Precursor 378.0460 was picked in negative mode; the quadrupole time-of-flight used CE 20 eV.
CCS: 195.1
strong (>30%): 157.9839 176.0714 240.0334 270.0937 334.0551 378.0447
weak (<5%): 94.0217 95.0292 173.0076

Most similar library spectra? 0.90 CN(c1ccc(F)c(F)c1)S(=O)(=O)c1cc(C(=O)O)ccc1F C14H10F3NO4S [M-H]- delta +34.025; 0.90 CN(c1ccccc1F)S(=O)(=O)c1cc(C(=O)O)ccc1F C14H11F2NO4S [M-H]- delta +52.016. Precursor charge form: [M-H]-. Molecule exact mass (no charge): 379.0526. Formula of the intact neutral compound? C17H14FNO6S. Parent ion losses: CO2 (carbon dioxide) to 334.0551. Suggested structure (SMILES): COC(=O)c1ccc2c(c1)CCN2S(=O)(=O)c1cc(C(=O)O)ccc1F.
